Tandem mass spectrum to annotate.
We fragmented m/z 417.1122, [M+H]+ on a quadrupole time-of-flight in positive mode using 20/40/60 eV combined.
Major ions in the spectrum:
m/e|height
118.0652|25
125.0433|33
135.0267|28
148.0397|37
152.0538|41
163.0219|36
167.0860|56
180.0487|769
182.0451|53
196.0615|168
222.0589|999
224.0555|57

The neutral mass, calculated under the [M+H]+ assumption, is 417.1122 - 1.0073 = 416.1049 Da.
Taking C20H20N2O6S from the 238 candidates at 10 ppm (+1.7 ppm error, RDBE 12).
Peak-by-peak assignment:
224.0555 C10H10NO5+, loss of C10H11NOS
222.0589 C11H12NO2S+, loss of C9H9NO4
196.0615 C9H10NO4+, loss of C11H11NO2S
182.0451 C8H8NO4+, loss of C12H13NO2S
180.0487 C9H10NOS+, loss of C11H11NO5
Structural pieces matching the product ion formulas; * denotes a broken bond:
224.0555 *C(=O)OCC(=O)Nc1ccc2c(c1)OCO2
222.0589 *C(=O)c1c(NC(C)=O)sc2c1CCCC2
196.0615 *OCC(=O)Nc1ccc2c(c1)OCO2
Answer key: [(1,3-dioxaindan-5-yl)carbamoyl]methyl 2-acetamido-4,5,6,7-tetrahydro-1-benzothiophene-3-carboxylate (C20H20N2O6S); SMILES CC(=O)Nc1sc2c(c1C(=O)OCC(=O)Nc1ccc3c(c1)OCO3)CCCC2
